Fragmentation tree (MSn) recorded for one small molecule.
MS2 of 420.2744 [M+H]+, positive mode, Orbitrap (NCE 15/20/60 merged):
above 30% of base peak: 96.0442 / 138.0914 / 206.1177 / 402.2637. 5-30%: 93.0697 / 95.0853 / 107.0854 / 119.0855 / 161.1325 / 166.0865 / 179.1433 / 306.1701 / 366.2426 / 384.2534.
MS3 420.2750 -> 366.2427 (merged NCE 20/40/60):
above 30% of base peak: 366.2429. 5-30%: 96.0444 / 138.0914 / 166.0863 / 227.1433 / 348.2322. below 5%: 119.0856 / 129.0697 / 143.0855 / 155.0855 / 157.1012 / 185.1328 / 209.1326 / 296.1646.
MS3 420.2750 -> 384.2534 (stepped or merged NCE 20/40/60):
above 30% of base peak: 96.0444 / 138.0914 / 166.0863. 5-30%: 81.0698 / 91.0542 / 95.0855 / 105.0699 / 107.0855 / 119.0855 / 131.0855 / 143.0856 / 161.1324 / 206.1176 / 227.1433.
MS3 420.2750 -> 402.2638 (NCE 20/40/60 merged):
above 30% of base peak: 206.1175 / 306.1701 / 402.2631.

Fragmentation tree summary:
C24H38NO5+ -(H6O3)-> C24H32NO2+
C24H38NO5+ -(H4O2)-> C24H34NO3+
C24H38NO5+ -(H2O)-> C24H36NO4+
Q: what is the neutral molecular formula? C24H37NO5. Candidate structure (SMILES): CC1=CC2C=C(C)C(C)C3C(CC(C)C)NC(=O)C23C(=O)CC(O)C(O)C(O)CC1. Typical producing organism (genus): Aspergillus.
